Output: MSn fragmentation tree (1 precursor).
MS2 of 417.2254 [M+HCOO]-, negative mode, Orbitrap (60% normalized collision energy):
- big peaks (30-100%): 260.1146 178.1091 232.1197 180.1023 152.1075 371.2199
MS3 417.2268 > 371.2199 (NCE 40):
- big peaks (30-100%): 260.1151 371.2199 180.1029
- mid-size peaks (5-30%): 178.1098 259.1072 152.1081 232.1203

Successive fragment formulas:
C20H29N6O4- -(CH2O2)-> C19H27N6O2-
Formula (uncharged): C19H28N6O2
Can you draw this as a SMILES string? O=C(Nc1cnc(N2CCNCC2)nc1)C1CC(=O)N(C2CCCCC2)C1
